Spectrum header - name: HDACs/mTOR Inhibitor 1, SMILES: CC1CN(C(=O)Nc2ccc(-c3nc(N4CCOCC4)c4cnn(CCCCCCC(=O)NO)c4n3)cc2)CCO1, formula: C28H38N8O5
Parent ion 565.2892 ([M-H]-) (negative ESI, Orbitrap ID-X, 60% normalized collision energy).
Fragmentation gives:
m/z 117.045, rel_int 57, id C7H5N2-
m/z 250.096, rel_int 14
m/z 264.112, rel_int 31
m/z 294.122, rel_int 100
m/z 295.130, rel_int 20
m/z 321.109, rel_int 43, id C16H13N6O2-
m/z 350.148, rel_int 28
m/z 351.156, rel_int 19, id C18H19N6O2-
m/z 374.172, rel_int 46
m/z 375.180, rel_int 14
m/z 376.187, rel_int 25
m/z 420.214, rel_int 30, id C22H26N7O2-
